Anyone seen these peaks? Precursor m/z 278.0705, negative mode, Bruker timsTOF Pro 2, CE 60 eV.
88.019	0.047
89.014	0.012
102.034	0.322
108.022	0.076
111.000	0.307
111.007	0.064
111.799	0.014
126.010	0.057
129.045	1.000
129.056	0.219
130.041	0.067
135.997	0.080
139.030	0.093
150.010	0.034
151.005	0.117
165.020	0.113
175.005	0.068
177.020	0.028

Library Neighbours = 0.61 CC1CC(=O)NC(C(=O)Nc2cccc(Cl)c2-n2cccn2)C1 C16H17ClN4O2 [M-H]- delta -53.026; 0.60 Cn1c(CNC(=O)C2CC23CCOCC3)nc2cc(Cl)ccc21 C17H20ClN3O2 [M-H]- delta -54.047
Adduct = [M-H]-
Neutral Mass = 279.0775
Candidate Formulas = C6H13F4N5OS (+0.3 ppm), C8H11F2N5O4 (-0.5 ppm), C13H14ClN3O2 (+1.2 ppm), C8H15Cl2N7 (+4.2 ppm), C9H12F3N5S (+4.4 ppm); 32 CHNOPSFCl formulas within 10 ppm
Formula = C13H14ClN3O2
Smiles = CC(C)(O)C(=O)Nc1cnn(-c2ccc(Cl)cc2)c1
